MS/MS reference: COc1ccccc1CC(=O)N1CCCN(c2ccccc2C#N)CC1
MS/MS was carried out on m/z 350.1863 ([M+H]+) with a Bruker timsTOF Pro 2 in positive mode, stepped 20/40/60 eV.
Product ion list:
Intense (> 30 %) at m/z 91.054 [C7H7+]	121.065 [C8H9O+]	202.134 [C12H16N3+]	350.186 [C21H24N3O2+].
Moderate (5–30 %) at m/z 93.070 [C7H9+]	131.061 [C8H7N2+]	145.077 [C9H9N2+]	159.092 [C10H11N2+].
